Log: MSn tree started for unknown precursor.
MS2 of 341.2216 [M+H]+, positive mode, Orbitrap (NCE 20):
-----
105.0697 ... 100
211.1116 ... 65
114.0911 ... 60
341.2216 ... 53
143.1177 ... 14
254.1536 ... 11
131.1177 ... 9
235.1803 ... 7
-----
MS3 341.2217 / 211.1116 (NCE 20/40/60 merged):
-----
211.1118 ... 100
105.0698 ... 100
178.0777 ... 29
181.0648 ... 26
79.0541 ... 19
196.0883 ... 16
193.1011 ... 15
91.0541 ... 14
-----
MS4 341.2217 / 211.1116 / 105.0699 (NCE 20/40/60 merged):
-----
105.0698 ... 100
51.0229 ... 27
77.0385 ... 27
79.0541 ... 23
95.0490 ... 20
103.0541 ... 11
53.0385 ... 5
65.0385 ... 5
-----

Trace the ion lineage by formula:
C21H29N2O2+, minus C6H14N2O gives C15H15O+, minus C7H6O gives C8H9+
Top-ranked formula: C21H28N2O2
Predicted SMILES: Cc1ccc(COc2ccccc2CNCCN2CCOCC2)cc1
Substance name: N-{2-[(4-methylbenzyl)oxy]benzyl}-2-(morpholin-4-yl)ethanamine
